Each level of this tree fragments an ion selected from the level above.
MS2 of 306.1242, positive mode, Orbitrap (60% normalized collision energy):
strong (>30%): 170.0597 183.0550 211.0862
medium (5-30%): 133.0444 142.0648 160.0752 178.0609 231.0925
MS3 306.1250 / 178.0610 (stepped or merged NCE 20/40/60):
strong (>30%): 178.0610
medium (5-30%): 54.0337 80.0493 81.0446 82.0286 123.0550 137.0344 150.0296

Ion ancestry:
C15H17FN3O3+, minus C7H9FO gives C8H8N3O2+
1. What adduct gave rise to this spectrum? [M+H]+
2. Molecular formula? C15H16FN3O3
3. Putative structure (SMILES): COCCN1CC2=C(C1=O)C(c1ccccc1F)NC(=O)N2
